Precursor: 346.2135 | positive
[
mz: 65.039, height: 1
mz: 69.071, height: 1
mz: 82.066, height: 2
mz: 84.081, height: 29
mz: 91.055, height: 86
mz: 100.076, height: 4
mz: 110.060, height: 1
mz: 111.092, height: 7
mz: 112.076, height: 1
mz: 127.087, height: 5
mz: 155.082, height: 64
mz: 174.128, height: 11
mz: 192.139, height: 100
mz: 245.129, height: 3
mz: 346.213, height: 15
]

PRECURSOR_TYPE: [M+H]+. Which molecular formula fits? C19H27N3O3. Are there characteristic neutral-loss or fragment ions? 91.055 = benzyl/tropylium, 84.081 = tetrahydropyridinium (piperidine type). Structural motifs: lactam; urea; benzene ring; piperidine. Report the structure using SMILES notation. O=C1NCCCCC1NC(=O)N1CCC(OCc2ccccc2)CC1. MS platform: Bruker timsTOF Pro 2. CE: 20/40/60 eV combined.
